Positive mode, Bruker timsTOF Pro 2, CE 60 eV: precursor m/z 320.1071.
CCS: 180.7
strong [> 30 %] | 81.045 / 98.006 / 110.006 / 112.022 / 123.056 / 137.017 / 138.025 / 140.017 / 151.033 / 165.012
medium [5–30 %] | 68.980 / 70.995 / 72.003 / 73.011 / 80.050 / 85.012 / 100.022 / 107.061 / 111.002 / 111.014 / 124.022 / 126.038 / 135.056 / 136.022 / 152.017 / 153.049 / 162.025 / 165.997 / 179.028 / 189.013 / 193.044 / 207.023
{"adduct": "[M+H]+", "formula": "C15H17N3O3S", "smiles": "Cc1nc(-c2c(C)noc2C)sc1C(=O)NC1C2COCC21"}
